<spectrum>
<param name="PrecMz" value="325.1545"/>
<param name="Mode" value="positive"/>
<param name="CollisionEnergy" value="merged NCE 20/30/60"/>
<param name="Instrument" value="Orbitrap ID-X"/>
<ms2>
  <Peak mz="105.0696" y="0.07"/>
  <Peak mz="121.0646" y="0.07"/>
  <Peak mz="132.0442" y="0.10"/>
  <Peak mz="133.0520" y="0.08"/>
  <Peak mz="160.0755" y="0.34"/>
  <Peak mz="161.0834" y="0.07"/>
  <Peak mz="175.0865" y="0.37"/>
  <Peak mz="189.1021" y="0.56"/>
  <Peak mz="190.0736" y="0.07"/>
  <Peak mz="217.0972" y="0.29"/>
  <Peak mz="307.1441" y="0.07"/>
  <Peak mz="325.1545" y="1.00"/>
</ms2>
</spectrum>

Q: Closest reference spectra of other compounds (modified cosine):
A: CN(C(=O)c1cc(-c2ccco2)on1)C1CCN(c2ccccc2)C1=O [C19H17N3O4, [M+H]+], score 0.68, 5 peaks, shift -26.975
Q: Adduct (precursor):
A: [M+H]+
Q: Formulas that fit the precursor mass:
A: C19H20N2O3 (-0.5 ppm), C16H24ClF3O (+1.4 ppm), C11H24N4O5S (+1.5 ppm), C15H24F3O2P (+1.9 ppm), C19H23ClF2 (+4.9 ppm); 21 CHNOPSFCl formulas within 5 ppm
Q: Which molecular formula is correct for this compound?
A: C19H20N2O3
Q: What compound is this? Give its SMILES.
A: Cc1ccc(OCC(=O)NN=C2CCOc3c(C)cccc32)cc1
Q: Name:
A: N'-(8-methyl-2,3-dihydro-4H-chromen-4-ylidene)-2-(4-methylphenoxy)acetohydrazide
